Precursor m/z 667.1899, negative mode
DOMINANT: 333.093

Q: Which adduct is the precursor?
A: [2M-H]-
Q: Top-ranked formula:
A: C16H18N2O4S
Q: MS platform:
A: Bruker timsTOF Pro 2
Q: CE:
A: 20 eV
Q: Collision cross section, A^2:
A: 238.2
